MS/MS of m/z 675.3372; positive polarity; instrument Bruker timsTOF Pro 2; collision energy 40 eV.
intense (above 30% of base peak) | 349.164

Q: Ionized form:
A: [2M+Na]+
Q: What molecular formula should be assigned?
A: C18H22N4O2
Q: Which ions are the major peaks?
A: 349.164 C18H22N4NaO2+
